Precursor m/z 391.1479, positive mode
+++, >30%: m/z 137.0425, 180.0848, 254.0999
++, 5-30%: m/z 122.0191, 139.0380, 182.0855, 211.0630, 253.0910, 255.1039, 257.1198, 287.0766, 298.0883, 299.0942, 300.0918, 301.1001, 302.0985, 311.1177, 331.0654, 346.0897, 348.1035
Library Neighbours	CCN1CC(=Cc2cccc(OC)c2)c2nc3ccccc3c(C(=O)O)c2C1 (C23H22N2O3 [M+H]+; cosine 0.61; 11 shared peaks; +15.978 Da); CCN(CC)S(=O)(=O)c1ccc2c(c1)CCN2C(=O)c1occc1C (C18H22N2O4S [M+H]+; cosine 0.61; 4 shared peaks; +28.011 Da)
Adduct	[M+H]+
Formula	C23H22N2O2S
Fragments	346.0897 C21H16NO2S+, 302.0985 C20H16NS+, 299.0942 C20H13NO2+, 257.1198 C19H15N+, 255.1039 C19H13N+
Groups	carboxylic acid, tertiary amine, thioether, benzene ring, pyridine
Smiles	CCN1CC(=Cc2ccc(SC)cc2)c2nc3ccccc3c(C(=O)O)c2C1
Instrument	Bruker timsTOF Pro 2
Collision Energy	40 eV
Ccs	202.3
